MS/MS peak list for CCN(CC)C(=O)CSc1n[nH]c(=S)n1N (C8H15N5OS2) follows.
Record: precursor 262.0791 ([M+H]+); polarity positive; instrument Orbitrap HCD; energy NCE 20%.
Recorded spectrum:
strong (>30%): 74.096 188.990
medium (5-30%): 72.081 114.091 262.079
weak (<5%): 73.040 117.023 146.063 160.995
